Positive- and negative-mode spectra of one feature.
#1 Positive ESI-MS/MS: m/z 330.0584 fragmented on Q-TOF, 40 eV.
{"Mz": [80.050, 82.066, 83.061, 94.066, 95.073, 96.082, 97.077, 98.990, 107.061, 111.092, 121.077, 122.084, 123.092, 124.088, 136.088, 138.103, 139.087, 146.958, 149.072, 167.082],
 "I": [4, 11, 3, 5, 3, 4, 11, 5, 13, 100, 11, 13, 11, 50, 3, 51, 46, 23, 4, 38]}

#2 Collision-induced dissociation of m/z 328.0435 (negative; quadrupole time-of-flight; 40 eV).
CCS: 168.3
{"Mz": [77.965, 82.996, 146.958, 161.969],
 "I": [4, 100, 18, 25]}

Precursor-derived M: 329.0511 from 330.0584 as [M+H]+, 329.0508 from 328.0435 as [M-H]-.
formula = C12H15N3O4S2
fragments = from the [M-H]- precursor, 161.969 C4H4NO2S2-, 146.958 C4H3O2S2-, 82.996 C4H3S-, 77.965 NO2S-
smiles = Cc1nn(C)c(C)c1C(NS(=O)(=O)c1cccs1)C(=O)O
